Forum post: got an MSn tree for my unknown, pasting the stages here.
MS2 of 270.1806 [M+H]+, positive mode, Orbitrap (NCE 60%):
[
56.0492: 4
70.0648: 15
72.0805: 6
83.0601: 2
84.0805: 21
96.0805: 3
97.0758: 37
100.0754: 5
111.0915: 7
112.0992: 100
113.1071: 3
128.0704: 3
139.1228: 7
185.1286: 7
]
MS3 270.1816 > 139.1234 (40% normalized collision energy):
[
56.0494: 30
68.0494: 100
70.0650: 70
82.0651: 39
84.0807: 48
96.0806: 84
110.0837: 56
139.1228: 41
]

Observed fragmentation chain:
C13H24N3O3+ -(C5H9NO3)-> C8H15N2+
Formula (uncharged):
C13H23N3O3
Structure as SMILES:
C1CN(C(C)C(=O)O)CCN1C(C)C(=O)NC1CC1
